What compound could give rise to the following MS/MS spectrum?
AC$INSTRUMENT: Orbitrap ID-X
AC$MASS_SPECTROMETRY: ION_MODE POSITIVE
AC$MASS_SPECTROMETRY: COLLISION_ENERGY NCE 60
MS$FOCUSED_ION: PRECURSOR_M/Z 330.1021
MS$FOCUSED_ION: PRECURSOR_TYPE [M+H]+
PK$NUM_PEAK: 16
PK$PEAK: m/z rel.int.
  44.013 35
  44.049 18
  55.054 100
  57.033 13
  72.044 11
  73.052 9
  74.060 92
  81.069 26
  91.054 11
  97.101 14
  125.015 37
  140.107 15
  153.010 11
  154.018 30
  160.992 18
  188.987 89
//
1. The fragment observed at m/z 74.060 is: C3H8NO+
2. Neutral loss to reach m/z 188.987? C8H15NO
3. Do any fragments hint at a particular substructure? 125.015 = chlorobenzyl
4. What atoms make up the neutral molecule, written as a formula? C16H21Cl2NO2
5. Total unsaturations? 6
6. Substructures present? amide; benzene ring; aryl chloride
7. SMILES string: CC(Oc1ccc(Cl)cc1Cl)C(=O)NC1CCCCCC1
